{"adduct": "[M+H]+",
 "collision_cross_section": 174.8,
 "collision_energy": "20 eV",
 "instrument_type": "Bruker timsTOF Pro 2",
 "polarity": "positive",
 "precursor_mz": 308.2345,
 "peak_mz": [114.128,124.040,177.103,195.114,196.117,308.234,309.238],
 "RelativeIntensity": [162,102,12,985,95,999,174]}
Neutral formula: C17H29N3O2. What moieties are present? amide; tertiary amine; piperidine. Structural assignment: CCc1ocnc1C(=O)NCC(C)(C)N1CCCC(CC)C1.
